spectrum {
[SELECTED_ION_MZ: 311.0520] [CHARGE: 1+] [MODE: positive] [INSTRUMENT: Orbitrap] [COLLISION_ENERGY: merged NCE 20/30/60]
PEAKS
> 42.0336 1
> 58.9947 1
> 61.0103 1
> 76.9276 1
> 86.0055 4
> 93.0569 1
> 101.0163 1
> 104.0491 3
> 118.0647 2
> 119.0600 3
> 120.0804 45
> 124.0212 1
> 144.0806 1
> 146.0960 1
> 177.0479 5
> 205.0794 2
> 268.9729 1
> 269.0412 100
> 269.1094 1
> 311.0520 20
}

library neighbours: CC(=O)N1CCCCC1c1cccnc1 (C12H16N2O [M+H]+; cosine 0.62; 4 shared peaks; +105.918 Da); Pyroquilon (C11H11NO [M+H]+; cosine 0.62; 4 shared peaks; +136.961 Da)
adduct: [M+H]+
formula: C13H14N2O3S2
precursor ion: C13H15N2O3S2+
smiles: N1(c2ccccc2)C(=NC(C)=O)SC2CS(=O)(=O)CC21
name: N-(5,5-dioxido-3-phenyltetrahydrothieno[3,4-d][1,3]thiazol-2(3H)-ylidene)acetamide
